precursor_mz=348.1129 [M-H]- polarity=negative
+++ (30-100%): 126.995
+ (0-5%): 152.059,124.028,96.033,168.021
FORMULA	C17H20ClN3O3
FRAGMENTS	126.995 C6H4ClO-
RDBE	9
SMILES	CCc1onc(C)c1NC(=O)N1CCC(Oc2ccccc2Cl)C1
NAME	3-(2-chlorophenoxy)-N-(5-ethyl-3-methyl-1,2-oxazol-4-yl)pyrrolidine-1-carboxamide
INSTRUMENT	Bruker timsTOF Pro 2
COLLISION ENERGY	40 eV
CCS	187.7
